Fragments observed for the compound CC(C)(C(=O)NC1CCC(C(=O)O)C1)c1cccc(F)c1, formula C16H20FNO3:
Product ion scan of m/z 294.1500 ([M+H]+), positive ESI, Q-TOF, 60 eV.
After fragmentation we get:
peak_mz        rel. int. %
109.045        100
112.076        7
83.029         6
137.076        5
97.045         3
